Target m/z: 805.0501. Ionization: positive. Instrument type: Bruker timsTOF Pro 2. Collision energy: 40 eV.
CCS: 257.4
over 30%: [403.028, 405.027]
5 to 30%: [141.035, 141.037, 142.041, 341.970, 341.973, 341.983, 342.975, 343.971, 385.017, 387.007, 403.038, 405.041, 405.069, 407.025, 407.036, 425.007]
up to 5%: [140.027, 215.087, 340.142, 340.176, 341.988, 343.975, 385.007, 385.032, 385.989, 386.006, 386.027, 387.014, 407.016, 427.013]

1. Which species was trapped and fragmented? [2M+H]+
2. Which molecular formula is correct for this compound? C16H16Cl2N2O4S
3. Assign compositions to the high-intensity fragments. 142.041 C7H9ClN+
4. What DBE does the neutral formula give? 9
5. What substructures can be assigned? amide; alcohol; aniline nitrogen; sulfonamide; benzene ring; aryl chloride
6. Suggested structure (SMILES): Cc1ccc(NS(=O)(=O)c2cc(C(=O)NCCO)ccc2Cl)cc1Cl
